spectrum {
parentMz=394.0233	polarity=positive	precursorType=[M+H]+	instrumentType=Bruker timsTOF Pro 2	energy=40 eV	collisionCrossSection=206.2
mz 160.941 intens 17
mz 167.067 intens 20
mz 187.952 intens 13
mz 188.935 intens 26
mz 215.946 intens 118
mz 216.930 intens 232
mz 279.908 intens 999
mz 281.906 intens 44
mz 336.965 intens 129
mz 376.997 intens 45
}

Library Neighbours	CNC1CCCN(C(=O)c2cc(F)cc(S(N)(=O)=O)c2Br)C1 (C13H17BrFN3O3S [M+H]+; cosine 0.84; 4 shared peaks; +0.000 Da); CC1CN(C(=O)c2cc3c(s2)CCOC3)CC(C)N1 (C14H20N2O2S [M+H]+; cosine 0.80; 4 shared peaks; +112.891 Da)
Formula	C13H17BrFN3O3S
Neutral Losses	H3N (ammonia) to 376.997
Rdbe	6
Groups	amide; secondary amine; sulfonamide; benzene ring; piperazine; aryl fluoride; aryl bromide
Smiles	CC1CN(C(=O)c2cc(F)cc(S(N)(=O)=O)c2Br)CC(C)N1
Name	2-bromo-3-(3,5-dimethylpiperazine-1-carbonyl)-5-fluorobenzene-1-sulfonamide
